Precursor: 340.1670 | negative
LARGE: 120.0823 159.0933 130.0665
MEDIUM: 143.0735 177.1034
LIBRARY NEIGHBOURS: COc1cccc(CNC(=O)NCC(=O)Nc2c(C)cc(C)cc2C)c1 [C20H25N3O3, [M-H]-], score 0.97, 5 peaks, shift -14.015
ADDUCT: [M-H]-
NEUTRAL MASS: 341.1739
FORMULA: C19H23N3O3
GROUPS: amide; methoxy; urea; benzene ring
NAME: N-(2,6-dimethylphenyl)-2-({[(3-methoxyphenyl)methyl]carbamoyl}amino)acetamide
SMILES: COc1cccc(CNC(=O)NCC(=O)Nc2c(C)cccc2C)c1
INSTRUMENT: Bruker timsTOF Pro 2
COLLISION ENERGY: 60 eV
CCS: 180.4
